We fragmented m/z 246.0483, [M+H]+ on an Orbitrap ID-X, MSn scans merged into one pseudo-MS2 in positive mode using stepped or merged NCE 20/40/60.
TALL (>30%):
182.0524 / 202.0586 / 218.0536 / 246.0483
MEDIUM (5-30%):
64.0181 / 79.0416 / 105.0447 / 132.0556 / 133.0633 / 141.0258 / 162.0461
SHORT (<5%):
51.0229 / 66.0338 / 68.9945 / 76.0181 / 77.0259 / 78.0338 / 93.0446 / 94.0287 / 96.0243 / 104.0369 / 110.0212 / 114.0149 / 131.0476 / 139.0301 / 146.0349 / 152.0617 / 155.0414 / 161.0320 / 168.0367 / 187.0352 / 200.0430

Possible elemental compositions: C9H6F3N3O2 (-0.8 ppm), C7H17ClNO2PS (+1.7 ppm), C7H11N5OS2 (+2.1 ppm), C10H10F2NO2P (-2.8 ppm), C12H5F2N3O (+3.9 ppm); 11 CHNOPSFCl formulas within 5 ppm
Anyone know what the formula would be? C9H6F3N3O2
Which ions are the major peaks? 218.0536 C8H7F3N3O+, 202.0586 C8H7F3N3+, 200.0430 C8H5F3N3+, 182.0524 C8H6F2N3+, 162.0461 C8H5FN3+, 133.0633 C7H7N3+, 132.0556 C7H6N3+, 68.9945 CF3+
Structural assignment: Cn1c(C(F)(F)F)nc2cncc(C(=O)O)c21
